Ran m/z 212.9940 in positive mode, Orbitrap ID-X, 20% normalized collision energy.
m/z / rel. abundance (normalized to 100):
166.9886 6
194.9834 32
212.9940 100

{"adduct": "[M+H]+", "formula": "C5H3F3N2O2S", "precursor_ion": "C5H4F3N2O2S+", "fragments": "194.9834 C5H2F3N2OS+, 166.9886 C4H2F3N2S+", "groups": "carboxylic acid; thiazole; trifluoromethyl", "smiles": "Nc1nc(C(=O)O)c(C(F)(F)F)s1"}
